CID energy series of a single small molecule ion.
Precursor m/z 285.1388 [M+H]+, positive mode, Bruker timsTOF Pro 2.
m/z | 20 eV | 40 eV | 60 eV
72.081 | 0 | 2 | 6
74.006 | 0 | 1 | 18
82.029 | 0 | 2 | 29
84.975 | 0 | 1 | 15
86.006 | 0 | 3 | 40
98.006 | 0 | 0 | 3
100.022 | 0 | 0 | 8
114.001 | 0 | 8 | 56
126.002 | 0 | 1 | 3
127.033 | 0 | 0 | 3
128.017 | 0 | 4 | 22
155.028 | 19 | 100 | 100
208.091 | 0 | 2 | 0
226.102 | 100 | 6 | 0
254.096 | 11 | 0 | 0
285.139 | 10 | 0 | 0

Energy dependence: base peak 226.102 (C10H16N3OS+) at low CE -> 155.028 (C6H7N2OS+) at high CE.
What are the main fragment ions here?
254.096 C11H16N3O2S+; 226.102 C10H16N3OS+; 155.028 C6H7N2OS+; 128.017 C5H6NOS+
Which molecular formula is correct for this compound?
C12H20N4O2S
What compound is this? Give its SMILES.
CNC(=O)C(NC(=O)c1c(C)nsc1NC)C(C)C
Identified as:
N,3-dimethyl-2-{[3-methyl-5-(methylamino)-1,2-thiazol-4-yl]formamido}butanamide
